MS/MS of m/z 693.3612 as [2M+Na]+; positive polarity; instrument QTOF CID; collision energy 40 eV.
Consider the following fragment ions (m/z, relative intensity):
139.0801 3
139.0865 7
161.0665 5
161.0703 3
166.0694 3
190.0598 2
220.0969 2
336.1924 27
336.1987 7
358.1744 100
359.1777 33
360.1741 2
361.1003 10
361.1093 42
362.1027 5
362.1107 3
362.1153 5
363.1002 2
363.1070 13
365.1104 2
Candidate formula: C17H25N3O4. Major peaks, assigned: 358.1744 C17H25N3NaO4+; 139.0865 C7H11N2O+. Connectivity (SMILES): COc1ncc(C)cc1NC(=O)NC(C)C1CC(C(=O)O)C1(C)C.
